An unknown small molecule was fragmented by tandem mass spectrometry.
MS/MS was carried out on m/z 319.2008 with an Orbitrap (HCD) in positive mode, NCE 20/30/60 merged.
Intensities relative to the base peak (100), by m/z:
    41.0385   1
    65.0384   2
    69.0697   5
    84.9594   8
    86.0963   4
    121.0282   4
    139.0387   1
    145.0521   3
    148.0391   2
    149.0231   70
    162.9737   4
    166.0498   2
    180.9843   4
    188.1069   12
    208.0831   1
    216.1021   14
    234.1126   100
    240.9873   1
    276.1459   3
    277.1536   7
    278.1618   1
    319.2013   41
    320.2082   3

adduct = [M]+
formula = C16H25N5O2
name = 8-(1-azepanyl)-1,3-dimethyl-7-propyl-3,7-dihydro-1H-purine-2,6-dione
smiles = CCCn1c(N2CCCCCC2)nc2c1c(=O)n(C)c(=O)n2C
